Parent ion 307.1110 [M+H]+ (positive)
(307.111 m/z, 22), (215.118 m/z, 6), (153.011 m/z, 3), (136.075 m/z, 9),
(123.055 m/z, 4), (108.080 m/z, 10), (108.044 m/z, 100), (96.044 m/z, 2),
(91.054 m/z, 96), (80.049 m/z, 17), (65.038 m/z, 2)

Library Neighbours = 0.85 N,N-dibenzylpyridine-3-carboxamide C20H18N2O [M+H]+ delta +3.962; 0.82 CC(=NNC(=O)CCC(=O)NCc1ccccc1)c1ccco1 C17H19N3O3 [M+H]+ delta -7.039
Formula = C15H18N2O3S
Precursor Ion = C15H19N2O3S+
Fragments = 136.075 C8H10NO+; 123.055 C6H7N2O+; 108.080 C7H10N+; 108.044 C6H6NO+; 91.054 C7H7+; 80.049 C5H6N+
Groups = sulfonamide; benzene ring; pyridine
Name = N-[(2-ETHOXYPYRIDIN-3-YL)METHYL]-1-PHENYLMETHANESULFONAMIDE
Smiles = CCOc1ncccc1CNS(=O)(=O)Cc1ccccc1
Instrument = Orbitrap ID-X
Collision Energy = merged NCE 20/30/60
